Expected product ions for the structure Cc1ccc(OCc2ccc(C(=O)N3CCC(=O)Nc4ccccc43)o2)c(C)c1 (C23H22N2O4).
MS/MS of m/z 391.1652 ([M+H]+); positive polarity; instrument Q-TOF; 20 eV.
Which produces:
145.077[3] <C9H9N2+>
197.072[2] <C12H9N2O+>
199.087[3] <C12H11N2O+>
209.072[6] <C13H9N2O+>
215.082[12] <C12H11N2O2+>
227.082[14] <C13H11N2O2+>
229.087[33] <C14H13O3+>
241.098[19] <C14H13N2O2+>
251.082[11] <C15H11N2O2+>
269.093[100] <C15H13N2O3+>
319.145[4] <C20H19N2O2+>
391.166[5] <C23H23N2O4+>
CCS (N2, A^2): 189.9
